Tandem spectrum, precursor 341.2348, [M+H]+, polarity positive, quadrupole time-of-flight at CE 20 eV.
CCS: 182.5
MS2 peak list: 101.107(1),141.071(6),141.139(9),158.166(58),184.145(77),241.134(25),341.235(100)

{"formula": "C20H28N4O", "groups": "tertiary amine; urea; benzene ring; piperazine", "smiles": "CC(CN1CCN(C)CC1)NC(=O)NCc1cccc2ccccc12"}
